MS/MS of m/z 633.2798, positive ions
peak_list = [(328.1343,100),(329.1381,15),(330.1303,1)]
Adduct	[2M+Na]+
Neutral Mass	305.1449
Formula	C17H23NO2S
Fragments	328.1343 C17H23NNaO2S+
Instrument	Bruker timsTOF Pro 2
Collision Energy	stepped 20/40/60 eV
Ccs	252.8
